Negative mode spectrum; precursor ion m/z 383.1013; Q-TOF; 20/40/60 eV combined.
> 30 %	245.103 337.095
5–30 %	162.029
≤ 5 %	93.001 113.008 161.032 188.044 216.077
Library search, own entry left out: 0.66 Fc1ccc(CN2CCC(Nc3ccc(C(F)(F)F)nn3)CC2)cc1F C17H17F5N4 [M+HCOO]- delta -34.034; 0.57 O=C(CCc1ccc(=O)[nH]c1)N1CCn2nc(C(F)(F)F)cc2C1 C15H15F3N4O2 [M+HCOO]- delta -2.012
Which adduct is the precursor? [M+HCOO]-
What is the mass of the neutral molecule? 338.1024
Proposed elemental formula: C12H17F3N4O2S
What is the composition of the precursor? C13H18F3N4O4S-
Give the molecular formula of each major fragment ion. 337.095 C12H16F3N4O2S-; 245.103 C10H12F3N4-; 188.044 C7H5F3N3-; 162.029 C5H3F3N3-
Which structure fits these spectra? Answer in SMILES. CCS(=O)(=O)N1CCC(Nc2ccc(C(F)(F)F)nn2)CC1
